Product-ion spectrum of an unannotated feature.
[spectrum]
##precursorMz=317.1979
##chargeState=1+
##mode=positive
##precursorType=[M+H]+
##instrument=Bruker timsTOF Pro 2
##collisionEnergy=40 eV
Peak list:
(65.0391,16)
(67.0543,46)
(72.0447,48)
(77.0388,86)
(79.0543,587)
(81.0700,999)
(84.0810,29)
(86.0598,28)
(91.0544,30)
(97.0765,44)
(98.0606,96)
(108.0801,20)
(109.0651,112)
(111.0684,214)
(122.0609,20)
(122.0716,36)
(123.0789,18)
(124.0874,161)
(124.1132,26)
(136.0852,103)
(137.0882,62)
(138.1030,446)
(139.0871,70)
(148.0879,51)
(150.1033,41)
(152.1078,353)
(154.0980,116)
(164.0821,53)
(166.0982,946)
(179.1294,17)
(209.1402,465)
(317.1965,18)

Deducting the [M+H]+ adduct from the precursor gives 317.1979 - 1.0073 = 316.1906 Da.
10 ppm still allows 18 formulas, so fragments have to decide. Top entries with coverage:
C14H25FN4O3 -1.4 ppm, 97%
C17H24N4O2 +2.2 ppm, 97%
C15H29N2O3P -3.0 ppm, 98%
C10H21FN10O +7.1 ppm, 97%
C14H28N4O2S -8.5 ppm, 96%
Equal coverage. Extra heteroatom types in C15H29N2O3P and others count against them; C17H24N4O2 stands (+2.2 ppm, RDBE 8).
How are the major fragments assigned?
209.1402 C10H17N4O+, loss of C7H8O
166.0982 C8H12N3O+, loss of C9H13NO
138.1030 C7H12N3+, loss of C10H13NO2
81.0700 C6H9+, loss of C11H16N4O2
79.0543 C6H7+, loss of C11H18N4O2
Explained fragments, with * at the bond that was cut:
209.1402 *N1CCOC(c2ccnc(N(C)C)n2)C1
138.1030 *C(*)c1ccnc(N(C)C)n1
81.0700 *C1CC1C1CC1
79.0543 *C1CC1C1CC1
Correct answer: CN(C)c1nccc(C2CN(C(=O)C3CC3C3CC3)CCO2)n1 with formula C17H24N4O2
Heads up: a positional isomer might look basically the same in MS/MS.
